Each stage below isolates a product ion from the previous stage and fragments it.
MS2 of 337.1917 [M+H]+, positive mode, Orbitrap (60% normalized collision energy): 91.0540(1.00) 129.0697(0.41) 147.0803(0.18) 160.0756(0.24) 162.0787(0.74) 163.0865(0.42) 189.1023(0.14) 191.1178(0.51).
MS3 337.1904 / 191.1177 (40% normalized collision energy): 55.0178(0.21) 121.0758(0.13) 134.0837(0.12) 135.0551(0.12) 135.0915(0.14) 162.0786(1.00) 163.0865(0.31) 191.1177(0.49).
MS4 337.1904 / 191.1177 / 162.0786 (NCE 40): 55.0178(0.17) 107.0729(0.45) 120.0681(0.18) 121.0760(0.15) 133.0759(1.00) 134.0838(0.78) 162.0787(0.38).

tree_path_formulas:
C21H25N2O2+, minus C10H10O gives C11H15N2O+, minus C2H5 gives C9H10N2O+
Anyone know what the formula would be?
C21H24N2O2
Annotation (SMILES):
CCN1C(=O)CCc2cc(NC(=O)CCCc3ccccc3)ccc21
Which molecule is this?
N-(1-ethyl-2-oxo-1,2,3,4-tetrahydroquinolin-6-yl)-4-phenylbutanamide
